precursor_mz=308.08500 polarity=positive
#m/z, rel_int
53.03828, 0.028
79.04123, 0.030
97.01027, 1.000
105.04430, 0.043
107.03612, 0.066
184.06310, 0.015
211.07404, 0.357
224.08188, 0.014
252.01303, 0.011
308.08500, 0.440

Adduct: [M+H]+
Formula: C17H13N3OS
Fragments: 211.07404 C12H9N3O+, 105.04430 C6H5N2+, 97.01027 C5H5S+
Smiles: c1(-c2nc3cc(NCc4cccs4)ccc3o2)cccnc1
Instrument: Orbitrap ID-X
Collision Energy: stepped or merged NCE 20/45/60
